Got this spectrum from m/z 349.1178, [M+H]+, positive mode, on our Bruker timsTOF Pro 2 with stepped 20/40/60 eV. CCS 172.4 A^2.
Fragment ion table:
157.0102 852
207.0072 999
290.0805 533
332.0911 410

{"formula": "C15H16F4N2O3", "smiles": "NC(=O)CC1CCCCN1C(=O)c1c(F)cc(OC(F)F)cc1F"}
